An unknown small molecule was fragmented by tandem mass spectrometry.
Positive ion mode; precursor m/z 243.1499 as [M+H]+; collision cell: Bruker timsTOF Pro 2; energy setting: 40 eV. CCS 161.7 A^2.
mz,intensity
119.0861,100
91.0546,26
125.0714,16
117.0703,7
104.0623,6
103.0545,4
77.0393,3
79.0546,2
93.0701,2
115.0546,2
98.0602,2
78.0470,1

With [M+H]+ as the ion type, we get M = 243.1499 - 1.0073 = 242.1426.
Candidates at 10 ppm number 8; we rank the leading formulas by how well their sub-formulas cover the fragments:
C15H18N2O +2.9 ppm, 100%
C12H19FN2O2 -1.8 ppm, 92%
C8H15FN8 +9.3 ppm, 90%
Best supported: C15H18N2O, mass error +2.9 ppm, RDBE 8.
Key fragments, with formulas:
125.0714 C6H9N2O+, loss of C9H10
119.0861 C9H11+, loss of C6H8N2O
117.0703 C9H9+, loss of C6H10N2O
104.0623 C8H8+, loss of C7H11N2O
103.0545 C8H7+, loss of C7H12N2O
91.0546 C7H7+, loss of C8H12N2O; benzyl/tropylium
77.0393 C6H5+, loss of C9H14N2O; phenyl
Record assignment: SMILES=Cc1ccc(Cn2cnc(C)c(C)c2=O)cc1C; formula=C15H18N2O
